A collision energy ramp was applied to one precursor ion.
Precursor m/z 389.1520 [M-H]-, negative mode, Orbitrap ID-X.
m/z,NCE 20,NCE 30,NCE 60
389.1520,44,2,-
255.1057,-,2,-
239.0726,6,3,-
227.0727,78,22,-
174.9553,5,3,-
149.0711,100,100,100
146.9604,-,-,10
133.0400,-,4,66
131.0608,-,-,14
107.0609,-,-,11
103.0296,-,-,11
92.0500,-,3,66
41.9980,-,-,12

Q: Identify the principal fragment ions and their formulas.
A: 131.0608 C8H7N2-; 107.0609 C6H7N2-; 103.0296 C6H3N2-; 92.0500 C6H6N-; 41.9980 CNO-
Q: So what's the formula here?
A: C21H19FN6O
Q: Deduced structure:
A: O=C(CCNc1c(-c2ccc(F)cc2)nc2cnccn12)NCc1ccccn1
Q: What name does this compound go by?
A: 3-{[2-(4-FLUOROPHENYL)IMIDAZO[1,2-A]PYRAZIN-3-YL]AMINO}-N-[(PYRIDIN-2-YL)METHYL]PROPANAMIDE
